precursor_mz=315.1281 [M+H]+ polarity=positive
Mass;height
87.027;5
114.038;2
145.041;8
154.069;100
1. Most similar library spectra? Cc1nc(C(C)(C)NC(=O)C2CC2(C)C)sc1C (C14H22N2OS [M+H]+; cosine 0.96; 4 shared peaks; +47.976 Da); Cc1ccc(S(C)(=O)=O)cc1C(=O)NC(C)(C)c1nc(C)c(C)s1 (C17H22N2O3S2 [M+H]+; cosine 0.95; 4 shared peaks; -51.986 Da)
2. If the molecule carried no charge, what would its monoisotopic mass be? 314.1201
3. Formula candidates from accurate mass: C8H20ClFN8S (+1.3 ppm), C16H18N4OS (+2.2 ppm), C12H23FO6S (+2.8 ppm); 46 CHNOPSFCl formulas within 10 ppm
4. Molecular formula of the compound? C16H18N4OS
5. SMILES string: Cc1nc(C(C)(C)NC(=O)c2cccc3cn[nH]c23)sc1C
6. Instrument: Bruker timsTOF Pro 2
7. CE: 40 eV
8. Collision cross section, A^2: 174.7
